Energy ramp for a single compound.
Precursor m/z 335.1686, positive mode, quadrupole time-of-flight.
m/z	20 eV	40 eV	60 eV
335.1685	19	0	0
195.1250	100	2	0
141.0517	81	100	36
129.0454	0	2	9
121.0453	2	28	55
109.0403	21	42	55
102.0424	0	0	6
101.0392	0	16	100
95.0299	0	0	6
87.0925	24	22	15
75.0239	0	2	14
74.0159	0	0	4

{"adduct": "[M+H]+", "fragments": "195.1250 C9H15N4O+, 141.0517 C8H7F2+, 121.0453 C8H6F+, 109.0403 C5H5N2O+, 87.0925 C4H11N2+", "formula": "C17H20F2N4O", "name": "1-[1-(2,4-difluorophenyl)ethyl]-4-(5-methyl-1H-pyrazole-4-carbonyl)piperazine", "smiles": "c1cc(F)cc(F)c1C(C)N1CCN(C(=O)c2cn[nH]c2C)CC1"}
